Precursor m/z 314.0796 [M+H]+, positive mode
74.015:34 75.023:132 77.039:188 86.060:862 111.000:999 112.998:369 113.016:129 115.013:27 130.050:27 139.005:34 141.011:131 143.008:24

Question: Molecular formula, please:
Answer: C14H16ClNO5
Question: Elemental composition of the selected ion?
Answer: C14H17ClNO5+
Question: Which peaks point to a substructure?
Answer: 77.039 = phenyl
Question: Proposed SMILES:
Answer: O=C(O)C1COCCN1C(=O)CCOc1cccc(Cl)c1
Question: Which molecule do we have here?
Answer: 4-[3-(3-chlorophenoxy)propanoyl]morpholine-3-carboxylic acid
Question: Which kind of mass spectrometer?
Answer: Bruker timsTOF Pro 2
Question: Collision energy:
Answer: 60 eV
Question: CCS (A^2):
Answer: 172.9
